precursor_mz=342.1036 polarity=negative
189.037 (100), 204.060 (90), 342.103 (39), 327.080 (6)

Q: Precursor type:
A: [M-H]-
Q: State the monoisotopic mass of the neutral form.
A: 343.1103
Q: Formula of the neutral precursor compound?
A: C16H17N5O2S
Q: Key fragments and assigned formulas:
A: 327.080 C15H13N5O2S-, 204.060 C10H10N3S-
Q: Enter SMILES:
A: c1(SC)cnn(-c2ccccc2)c1NC(=O)NCc1ncoc1C
Q: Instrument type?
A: Bruker timsTOF Pro 2
Q: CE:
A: 20 eV
Q: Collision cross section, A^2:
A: 178.3
